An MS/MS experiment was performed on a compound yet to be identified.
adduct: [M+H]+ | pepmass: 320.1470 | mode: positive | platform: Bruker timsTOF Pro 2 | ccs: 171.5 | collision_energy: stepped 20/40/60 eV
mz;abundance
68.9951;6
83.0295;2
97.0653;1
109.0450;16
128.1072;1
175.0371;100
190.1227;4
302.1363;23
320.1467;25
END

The [M+H]+ assignment implies a neutral mass of 320.1470 - 1.0073 = 319.1397 Da.
Exam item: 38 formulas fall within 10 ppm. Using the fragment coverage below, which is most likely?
C15H20F3NO3 +0.6 ppm, 100%
C10H18FN7O4 -2.2 ppm, 100%
C18H19F2NO2 +4.2 ppm, 100%
C11H16F3N7O +9.0 ppm, 100%
Coverage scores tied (C15H20F3NO3, C10H18FN7O4); formula set to C15H20F3NO3 (+0.6 ppm, RDBE 5).
Product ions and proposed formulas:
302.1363 C15H19F3NO2+, loss of water (H2O)
190.1227 C12H16NO+, loss of C3H5F3O2
175.0371 C8H6F3O+, loss of C7H15NO2
68.9951 CF3+, loss of C14H21NO3
Substructure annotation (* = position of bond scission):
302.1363 *C1(CN(C)Cc2ccc(OC(F)(F)F)cc2)CCOCC1
175.0371 *Cc1ccc(OC(F)(F)F)cc1
68.9951 *C(F)(F)F
Everything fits c1(OC(F)(F)F)ccc(CN(C)CC2(O)CCOCC2)cc1, a C15H20F3NO3 molecule.
